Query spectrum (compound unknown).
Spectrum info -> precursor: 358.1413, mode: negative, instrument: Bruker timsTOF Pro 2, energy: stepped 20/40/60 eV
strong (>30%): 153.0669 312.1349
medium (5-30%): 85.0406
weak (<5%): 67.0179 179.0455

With [M+HCOO]- as the ion type, we get M = 358.1413 - 44.9982 = 313.1431.
At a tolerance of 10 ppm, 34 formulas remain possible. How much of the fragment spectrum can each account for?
C10H19N9OS -0.7 ppm, 100%
C17H19N3O3 +1.5 ppm, 100%
C15H21F2N3S +2.1 ppm, 100%
C14H20FN3O4 -2.2 ppm, 100%
C15H16FN7 -6.5 ppm, 100%
Fragments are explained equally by C17H19N3O3 and C15H16FN7; identified formula C17H19N3O3 (+1.5 ppm, RDBE 10).
Assigned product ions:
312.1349 C17H18N3O3-, loss of formic acid from the adduct (CH2O2)
179.0455 C8H7N2O3-, loss of C10H13NO2
153.0669 C7H9N2O2-, loss of C11H11NO3
85.0406 C3H5N2O-, loss of C15H15NO4
67.0179 C4H3O-, loss of C14H17N3O4
Explained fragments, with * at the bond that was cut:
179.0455 *C(=O)NCCNC(=O)c1ccco1
153.0669 *NCCNC(=O)c1ccco1
67.0179 *c1ccco1
Final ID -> O=C(NCCNC(=O)c1ccco1)NC1CCc2ccccc21 | C17H19N3O3
